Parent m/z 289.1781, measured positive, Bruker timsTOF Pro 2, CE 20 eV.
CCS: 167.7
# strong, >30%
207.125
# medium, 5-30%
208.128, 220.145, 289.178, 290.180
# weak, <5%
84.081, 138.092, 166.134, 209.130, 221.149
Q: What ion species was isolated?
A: [M+H]+
Q: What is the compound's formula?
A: C14H20N6O
Q: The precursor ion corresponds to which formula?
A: C14H21N6O+
Q: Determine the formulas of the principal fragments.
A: 220.145 C12H18N3O+, 207.125 C10H15N4O+
Q: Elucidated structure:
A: Cc1cnn(CC2CCCN2C(=O)C(C)n2cncn2)c1
